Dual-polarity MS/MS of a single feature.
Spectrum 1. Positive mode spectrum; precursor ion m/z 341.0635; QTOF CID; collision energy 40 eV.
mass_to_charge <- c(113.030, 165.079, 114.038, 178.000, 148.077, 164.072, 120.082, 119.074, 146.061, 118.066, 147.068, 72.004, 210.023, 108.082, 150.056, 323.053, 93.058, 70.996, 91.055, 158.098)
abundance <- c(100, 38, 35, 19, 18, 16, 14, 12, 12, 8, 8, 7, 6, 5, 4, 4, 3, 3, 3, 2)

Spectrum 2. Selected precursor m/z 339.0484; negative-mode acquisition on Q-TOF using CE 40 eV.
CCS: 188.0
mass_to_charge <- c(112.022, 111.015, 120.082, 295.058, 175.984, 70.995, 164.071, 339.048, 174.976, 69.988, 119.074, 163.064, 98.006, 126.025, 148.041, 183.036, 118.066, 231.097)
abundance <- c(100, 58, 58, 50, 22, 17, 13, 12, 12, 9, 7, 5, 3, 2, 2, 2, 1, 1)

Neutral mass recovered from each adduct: 340.0562 from 341.0635 as [M+H]+; 340.0557 from 339.0484 as [M-H]-.
1. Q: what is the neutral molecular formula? C14H16N2O4S2
2. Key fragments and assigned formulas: from the [M+H]+ precursor, 178.000 C5H8NO2S2+; 164.072 C9H10NO2+; 148.077 C9H10NO+; 114.038 C5H8NS+; 113.030 C5H7NS+
3. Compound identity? 4-(2,4-dimethyl-1,3-thiazole-5-sulfonamido)-2,3-dimethylbenzoic acid
4. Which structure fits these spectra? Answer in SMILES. Cc1nc(C)c(S(=O)(=O)Nc2ccc(C(=O)O)c(C)c2C)s1
